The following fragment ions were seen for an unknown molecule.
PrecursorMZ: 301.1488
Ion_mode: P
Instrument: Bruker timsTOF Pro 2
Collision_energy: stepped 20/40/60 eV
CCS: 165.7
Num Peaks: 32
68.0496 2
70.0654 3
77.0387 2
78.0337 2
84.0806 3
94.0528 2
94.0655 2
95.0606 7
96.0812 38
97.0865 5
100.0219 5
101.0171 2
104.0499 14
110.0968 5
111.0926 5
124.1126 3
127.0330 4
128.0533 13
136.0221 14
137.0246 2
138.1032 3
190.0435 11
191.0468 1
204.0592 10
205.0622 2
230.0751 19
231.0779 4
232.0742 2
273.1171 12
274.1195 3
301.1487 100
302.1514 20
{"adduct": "[M+H]+", "formula": "C16H20N4S", "smiles": "c1ccc(-c2nsc(N3CCC(N4CCCC4)C3)n2)cc1", "name": "1'-(3-phenyl-1,2,4-thiadiazol-5-yl)-1,3'-bipyrrolidine"}
